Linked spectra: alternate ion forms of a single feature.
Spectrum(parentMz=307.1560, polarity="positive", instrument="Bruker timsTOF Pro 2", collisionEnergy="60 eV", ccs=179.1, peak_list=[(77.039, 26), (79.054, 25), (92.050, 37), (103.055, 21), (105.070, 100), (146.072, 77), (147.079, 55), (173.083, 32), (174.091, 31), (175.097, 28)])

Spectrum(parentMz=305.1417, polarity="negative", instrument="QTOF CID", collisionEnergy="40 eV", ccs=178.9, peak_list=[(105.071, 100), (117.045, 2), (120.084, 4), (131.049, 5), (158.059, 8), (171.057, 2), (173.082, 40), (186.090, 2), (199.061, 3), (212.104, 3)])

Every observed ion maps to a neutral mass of 306.1487 from 307.1560 as [M+H]+, 306.1490 from 305.1417 as [M-H]-.
Anyone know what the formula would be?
C18H18N4O
Annotated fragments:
from the [M+H]+ precursor, 175.097 C9H11N4+; 173.083 C9H9N4+; 146.072 C8H8N3+; 105.070 C8H9+; 92.050 C6H6N+
Inferred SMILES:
c1cccc(CC(=O)Nc2cccc(-c3nncn3C)c2)c1C
